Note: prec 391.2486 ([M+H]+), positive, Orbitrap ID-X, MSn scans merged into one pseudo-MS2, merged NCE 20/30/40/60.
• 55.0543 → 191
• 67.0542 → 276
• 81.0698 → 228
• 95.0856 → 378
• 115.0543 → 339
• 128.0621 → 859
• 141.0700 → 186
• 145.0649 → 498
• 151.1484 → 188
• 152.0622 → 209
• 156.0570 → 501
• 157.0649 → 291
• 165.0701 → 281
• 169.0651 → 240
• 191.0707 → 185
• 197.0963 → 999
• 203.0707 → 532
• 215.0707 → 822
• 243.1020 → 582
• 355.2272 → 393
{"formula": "C23H34O5", "fragments": "215.0707 C13H11O3+, 197.0963 C14H13O+, 128.0621 C10H8+", "name": "Treprostinil", "smiles": "CCCCCC(O)CCC1C(O)CC2Cc3c(cccc3OCC(=O)O)CC21"}
